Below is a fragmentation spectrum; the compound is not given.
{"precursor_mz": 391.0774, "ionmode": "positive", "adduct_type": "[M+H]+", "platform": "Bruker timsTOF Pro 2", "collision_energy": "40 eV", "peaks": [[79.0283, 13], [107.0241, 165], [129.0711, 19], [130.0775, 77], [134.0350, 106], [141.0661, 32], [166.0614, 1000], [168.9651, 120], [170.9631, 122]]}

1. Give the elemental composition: C17H19BrN4O2
2. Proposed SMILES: COCc1cc(NC(=O)N2CC(Cc3ccccc3Br)C2)ncn1
